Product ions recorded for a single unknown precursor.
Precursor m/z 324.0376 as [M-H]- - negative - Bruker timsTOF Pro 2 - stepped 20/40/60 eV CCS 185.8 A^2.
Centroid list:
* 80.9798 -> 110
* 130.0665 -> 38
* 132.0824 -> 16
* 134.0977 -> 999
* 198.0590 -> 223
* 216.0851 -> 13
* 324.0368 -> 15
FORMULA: C14H15NO4S2
SMILES: c1cc(C)c(C)c(N(C)S(=O)(=O)c2cc(C(=O)O)cs2)c1
